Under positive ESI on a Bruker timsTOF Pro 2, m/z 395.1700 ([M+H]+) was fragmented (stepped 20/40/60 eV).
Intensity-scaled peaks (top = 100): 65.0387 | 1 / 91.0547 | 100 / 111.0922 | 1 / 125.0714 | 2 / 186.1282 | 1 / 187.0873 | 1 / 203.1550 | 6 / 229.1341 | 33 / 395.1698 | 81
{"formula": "C19H21F3N4O2", "precursor_ion": "C19H22F3N4O2+", "fragments": "229.1341 C14H17N2O+; 91.0547 C7H7+", "smiles": "O=C(NCc1cc(C(F)(F)F)on1)N1CC2CCN(Cc3ccccc3)C2C1"}
